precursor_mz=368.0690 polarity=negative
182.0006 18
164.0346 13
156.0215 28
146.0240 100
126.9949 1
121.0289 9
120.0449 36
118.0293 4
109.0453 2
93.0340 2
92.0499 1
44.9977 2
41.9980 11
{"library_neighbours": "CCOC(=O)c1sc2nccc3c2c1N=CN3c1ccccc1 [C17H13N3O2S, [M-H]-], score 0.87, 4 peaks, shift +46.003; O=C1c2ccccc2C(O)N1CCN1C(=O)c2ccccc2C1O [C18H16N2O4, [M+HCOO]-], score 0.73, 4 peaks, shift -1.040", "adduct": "[M+HCOO]-", "formula": "C16H15ClFNO3", "fragments": "182.0006 C8H5ClNO2-; 164.0346 C8H6NO3-; 156.0215 C7H7ClNO-; 146.0240 C8H4NO2-; 120.0449 C7H6NO-; 118.0293 C7H4NO-; 41.9980 CNO-", "smiles": "O=C(NCc1ccc(Cl)c(O)c1)OCCc1ccc(F)cc1", "name": "4-FLUOROPHENETHYL 4-CHLORO-3-HYDROXYBENZYLCARBAMATE", "instrument": "Orbitrap ID-X", "collision_energy": "NCE 60"}
